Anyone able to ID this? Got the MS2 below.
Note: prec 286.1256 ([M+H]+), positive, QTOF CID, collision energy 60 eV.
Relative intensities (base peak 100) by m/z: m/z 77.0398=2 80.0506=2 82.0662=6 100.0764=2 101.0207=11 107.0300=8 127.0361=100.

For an [M+H]+ ion, the uncharged species has mass 286.1256 - 1.0073 = 285.1183 Da.
formula_candidates=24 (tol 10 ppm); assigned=C14H17F2NO3; error=+2.4 ppm; rdbe=6
Explaining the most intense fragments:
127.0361 C7H5F2+, loss of C7H13NO3
82.0662 C5H8N+, loss of C9H10F2O3
Structure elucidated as COC1CC(CO)N(C(=O)Cc2c(F)cccc2F)C1; its formula is C14H17F2NO3.
Some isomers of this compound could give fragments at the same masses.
